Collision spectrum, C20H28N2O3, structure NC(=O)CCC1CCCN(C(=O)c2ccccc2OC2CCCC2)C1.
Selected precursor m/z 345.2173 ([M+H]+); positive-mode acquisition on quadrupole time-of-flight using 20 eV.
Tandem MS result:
tall, >30%: [277.155, 157.134, 345.217]
medium, 5-30%: [189.091, 121.029, 140.107, 171.081, 260.129, 139.123]
